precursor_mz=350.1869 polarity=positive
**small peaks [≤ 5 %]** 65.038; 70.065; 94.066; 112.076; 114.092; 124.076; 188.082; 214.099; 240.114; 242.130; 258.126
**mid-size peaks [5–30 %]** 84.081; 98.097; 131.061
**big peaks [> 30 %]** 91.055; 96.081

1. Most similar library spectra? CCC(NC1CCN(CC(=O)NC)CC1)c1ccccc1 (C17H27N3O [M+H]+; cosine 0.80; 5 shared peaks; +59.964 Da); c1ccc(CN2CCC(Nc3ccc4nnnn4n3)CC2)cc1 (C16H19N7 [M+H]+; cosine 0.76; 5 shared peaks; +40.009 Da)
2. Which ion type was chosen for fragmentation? [M+H]+
3. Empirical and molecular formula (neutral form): C21H23N3O2
4. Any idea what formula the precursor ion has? C21H24N3O2+
5. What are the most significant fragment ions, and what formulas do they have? 131.061 C8H7N2+, 96.081 C6H10N+, 91.055 C7H7+
6. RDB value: 12
7. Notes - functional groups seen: amide, tertiary amine, nitrile, benzene ring, piperidine
8. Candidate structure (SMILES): c1cccc(NC(=O)CN2CCC(OCc3ccccc3)CC2)c1C#N
9. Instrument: Bruker timsTOF Pro 2
10. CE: 40 eV
11. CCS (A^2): 192.3
